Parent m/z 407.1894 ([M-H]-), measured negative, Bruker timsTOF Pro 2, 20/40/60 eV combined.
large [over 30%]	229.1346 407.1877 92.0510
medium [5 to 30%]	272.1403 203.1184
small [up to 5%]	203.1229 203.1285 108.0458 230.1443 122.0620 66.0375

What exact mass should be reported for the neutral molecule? 408.1962
Any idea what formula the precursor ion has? C23H24FN4O2-
Which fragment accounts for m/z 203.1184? C12H15N2O-
For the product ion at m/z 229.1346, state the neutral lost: C9H7FN2O
Based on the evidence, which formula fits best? C23H25FN4O2
Functional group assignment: amide; tertiary amine; benzene ring; piperidine; aryl fluoride
Structure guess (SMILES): Cc1ccc(-c2noc(C(C)N3CCCC(C(=O)Nc4ccccc4)C3)n2)cc1F
Identity: 1-{1-[3-(3-fluoro-4-methylphenyl)-1,2,4-oxadiazol-5-yl]ethyl}-N-phenylpiperidine-3-carboxamide
